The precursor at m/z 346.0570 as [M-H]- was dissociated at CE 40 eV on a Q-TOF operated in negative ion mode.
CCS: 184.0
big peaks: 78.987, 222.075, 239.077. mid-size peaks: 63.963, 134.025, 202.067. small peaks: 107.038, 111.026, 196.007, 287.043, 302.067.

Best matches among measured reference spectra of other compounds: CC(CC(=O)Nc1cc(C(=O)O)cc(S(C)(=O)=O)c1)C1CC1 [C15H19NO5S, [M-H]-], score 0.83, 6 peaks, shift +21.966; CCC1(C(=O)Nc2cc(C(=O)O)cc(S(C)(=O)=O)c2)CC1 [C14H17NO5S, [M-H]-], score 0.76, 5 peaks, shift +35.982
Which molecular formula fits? C14H15F2NO5S
Precursor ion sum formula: C14H14F2NO5S-
Compound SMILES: CS(=O)(=O)c1cc(NC(=O)CC2CC(F)(F)C2)cc(C(=O)O)c1
